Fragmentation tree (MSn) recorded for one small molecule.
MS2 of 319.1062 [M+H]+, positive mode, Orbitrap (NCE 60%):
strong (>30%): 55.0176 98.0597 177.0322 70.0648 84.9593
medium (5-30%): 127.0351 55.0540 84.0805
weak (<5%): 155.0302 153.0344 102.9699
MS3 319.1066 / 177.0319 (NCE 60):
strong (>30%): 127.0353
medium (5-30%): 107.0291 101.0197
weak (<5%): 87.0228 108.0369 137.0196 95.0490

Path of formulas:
C14H15F4N2O2+, minus C6H10N2O2 gives C8H5F4+
Q: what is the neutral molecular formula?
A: C14H14F4N2O2
Q: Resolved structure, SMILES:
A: O=C1CCCC(C(=O)NCc2ccc(F)cc2C(F)(F)F)N1
